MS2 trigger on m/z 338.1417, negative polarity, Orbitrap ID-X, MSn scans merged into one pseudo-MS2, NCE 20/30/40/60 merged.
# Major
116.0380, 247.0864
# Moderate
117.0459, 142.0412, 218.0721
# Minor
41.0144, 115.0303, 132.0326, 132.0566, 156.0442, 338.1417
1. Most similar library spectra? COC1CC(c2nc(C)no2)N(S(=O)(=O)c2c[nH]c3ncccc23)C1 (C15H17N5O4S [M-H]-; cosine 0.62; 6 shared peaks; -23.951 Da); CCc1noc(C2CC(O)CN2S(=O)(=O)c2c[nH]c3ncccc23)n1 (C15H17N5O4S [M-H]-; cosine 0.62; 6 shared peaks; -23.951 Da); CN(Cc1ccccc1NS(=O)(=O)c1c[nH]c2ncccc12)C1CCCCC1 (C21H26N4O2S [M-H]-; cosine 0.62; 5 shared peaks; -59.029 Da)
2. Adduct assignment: [M-H]-
3. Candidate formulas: C11H26N5O3PS (-1.2 ppm), C21H17N5 (+1.7 ppm), C17H22FNO5 (+2.3 ppm), C20H22ClN3 (-3.7 ppm); 20 CHNOPSFCl formulas within 5 ppm
4. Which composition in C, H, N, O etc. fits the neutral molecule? C21H17N5
5. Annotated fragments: 247.0864 C14H9N5-; 142.0412 C8H4N3-
6. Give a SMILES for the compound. c1ccc(Cn2c3ccccc3n3c(Nc4ccccc4)nnc23)cc1
7. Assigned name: 9-benzyl-N-phenyl-9H-[1,2,4]triazolo[4,3-a]benzimidazol-3-amine
